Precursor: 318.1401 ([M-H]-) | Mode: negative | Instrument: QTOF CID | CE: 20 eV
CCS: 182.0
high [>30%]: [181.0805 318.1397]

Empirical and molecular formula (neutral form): C15H21N5OS. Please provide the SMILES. O=C(NCCn1cccn1)Nc1nc2c(s1)CCCCCC2.
